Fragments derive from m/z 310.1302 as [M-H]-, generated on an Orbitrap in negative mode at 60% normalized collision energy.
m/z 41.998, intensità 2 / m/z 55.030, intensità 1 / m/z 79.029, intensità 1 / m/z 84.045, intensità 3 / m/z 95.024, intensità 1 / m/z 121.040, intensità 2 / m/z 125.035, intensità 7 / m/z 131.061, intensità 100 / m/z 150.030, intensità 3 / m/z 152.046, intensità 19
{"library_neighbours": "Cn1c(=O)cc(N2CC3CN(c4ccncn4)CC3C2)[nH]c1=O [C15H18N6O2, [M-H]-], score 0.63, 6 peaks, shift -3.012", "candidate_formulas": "C16H17N5O2 (-2.4 ppm), C13H23F2NO3S (+2.6 ppm), C8H19ClFN9O (-3.3 ppm); 13 CHNOPSFCl formulas within 5 ppm", "formula": "C16H17N5O2", "fragments": "152.046 C6H6N3O2-, 131.061 C8H7N2-, 125.035 C5H5N2O2-", "smiles": "Cc1nc2ccccc2n1C1CN(c2cc(=O)n(C)c(=O)[nH]2)C1"}
